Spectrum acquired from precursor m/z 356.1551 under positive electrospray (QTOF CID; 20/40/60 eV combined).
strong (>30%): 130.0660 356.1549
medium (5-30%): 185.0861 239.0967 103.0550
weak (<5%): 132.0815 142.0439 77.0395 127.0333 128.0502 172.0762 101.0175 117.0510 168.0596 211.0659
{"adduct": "[M+H]+", "formula": "C18H21N5OS", "smiles": "Cc1nsc(N2CCN(C(=O)CCn3ccc4ccccc43)CC2)n1", "name": "3-(1H-indol-1-yl)-1-[4-(3-methyl-1,2,4-thiadiazol-5-yl)piperazin-1-yl]propan-1-one"}
